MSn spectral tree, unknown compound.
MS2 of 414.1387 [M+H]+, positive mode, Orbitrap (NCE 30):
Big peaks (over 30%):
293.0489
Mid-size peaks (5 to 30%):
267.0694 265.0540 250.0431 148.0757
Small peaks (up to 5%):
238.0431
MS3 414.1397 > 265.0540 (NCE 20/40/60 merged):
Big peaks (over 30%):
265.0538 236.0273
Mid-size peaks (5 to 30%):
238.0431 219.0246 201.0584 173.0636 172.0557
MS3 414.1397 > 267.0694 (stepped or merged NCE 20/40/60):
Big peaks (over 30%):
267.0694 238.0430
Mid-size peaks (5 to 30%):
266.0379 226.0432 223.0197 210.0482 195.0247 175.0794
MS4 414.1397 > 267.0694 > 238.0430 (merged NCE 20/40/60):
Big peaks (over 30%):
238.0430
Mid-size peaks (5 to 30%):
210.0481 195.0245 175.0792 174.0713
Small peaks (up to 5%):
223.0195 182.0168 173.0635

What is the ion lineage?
C22H22ClFN3O2+ -(C9H11NO)-> C13H11ClFN2O+
C22H22ClFN3O2+ -(C9H9NO)-> C13H13ClFN2O+ -(CH3N)-> C12H10ClFNO+
Provide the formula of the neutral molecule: C22H21ClFN3O2. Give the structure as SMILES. n1(C)c2c(c(=O)c3ccc(Cl)c(F)c31)CN(C(=O)Nc1cc(C)ccc1C)CC2.
